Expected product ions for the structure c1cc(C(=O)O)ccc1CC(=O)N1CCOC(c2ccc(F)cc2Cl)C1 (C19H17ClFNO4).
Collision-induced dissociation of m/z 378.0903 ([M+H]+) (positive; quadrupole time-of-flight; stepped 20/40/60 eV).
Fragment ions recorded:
HIGH (>30%): 216.059 [C10H12ClFNO+] 135.045 378.091 [C19H18ClFNO4+] 107.050 [C7H7O+]
MID (5-30%): 207.066 [C11H11O4+] 198.048 [C10H10ClFN+] 136.053 162.072 [C10H9FN+] 148.056 [C9H7FN+] 143.006 [C7H5ClF+] 77.039 172.033 [C8H8ClFN+]
Collision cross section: 191.1
